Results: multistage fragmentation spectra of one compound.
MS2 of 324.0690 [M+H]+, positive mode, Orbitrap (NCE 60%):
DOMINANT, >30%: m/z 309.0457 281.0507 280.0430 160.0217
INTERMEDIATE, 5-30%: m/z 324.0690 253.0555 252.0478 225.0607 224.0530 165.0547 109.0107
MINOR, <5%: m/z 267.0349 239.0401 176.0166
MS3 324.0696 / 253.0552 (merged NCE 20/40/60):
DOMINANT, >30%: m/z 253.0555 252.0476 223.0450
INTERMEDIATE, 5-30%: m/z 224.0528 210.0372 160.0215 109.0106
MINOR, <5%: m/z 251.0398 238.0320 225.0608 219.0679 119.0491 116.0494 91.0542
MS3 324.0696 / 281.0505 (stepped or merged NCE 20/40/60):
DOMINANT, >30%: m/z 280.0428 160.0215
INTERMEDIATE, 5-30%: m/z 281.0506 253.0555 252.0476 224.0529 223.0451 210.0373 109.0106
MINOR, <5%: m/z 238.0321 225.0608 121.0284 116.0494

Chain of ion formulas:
C18H14NO3S+, minus C2H3O gives C16H11NO2S+
{"formula": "C18H13NO3S", "class": "Benzopyrans / 1-benzopyrans", "smiles": "CCc1cc2c(=O)c(-c3nc4ccccc4s3)coc2cc1O"}
